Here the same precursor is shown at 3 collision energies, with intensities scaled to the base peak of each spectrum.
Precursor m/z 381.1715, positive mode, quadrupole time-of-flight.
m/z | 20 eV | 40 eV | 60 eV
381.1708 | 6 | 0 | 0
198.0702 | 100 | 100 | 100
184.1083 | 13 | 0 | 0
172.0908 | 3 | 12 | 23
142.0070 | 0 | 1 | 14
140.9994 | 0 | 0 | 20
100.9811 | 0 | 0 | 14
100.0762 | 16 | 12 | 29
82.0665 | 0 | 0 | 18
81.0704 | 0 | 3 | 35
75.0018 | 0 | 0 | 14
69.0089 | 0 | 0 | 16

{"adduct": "[M+H]+", "fragments": "198.0702 C8H12N3OS+, 184.1083 C8H14N3O2+, 172.0908 C7H14N3S+, 142.0070 C4H4N3OS+, 100.0762 C5H10NO+, 82.0665 C5H8N+, 69.0089 C2HN2O+", "formula": "C16H24N6O3S", "smiles": "c1(NC(=O)NC2(c3nc(C)no3)CCOCC2)nnc(CCC(C)C)s1", "name": "1-[4-(3-methyl-1,2,4-oxadiazol-5-yl)oxan-4-yl]-3-[5-(3-methylbutyl)-1,3,4-thiadiazol-2-yl]urea"}
